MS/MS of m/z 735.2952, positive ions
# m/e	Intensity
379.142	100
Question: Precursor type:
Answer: [2M+Na]+
Question: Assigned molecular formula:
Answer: C15H24N4O4S
Question: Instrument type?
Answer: Bruker timsTOF Pro 2
Question: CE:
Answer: 20/40/60 eV combined
Question: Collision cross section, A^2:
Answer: 255.8
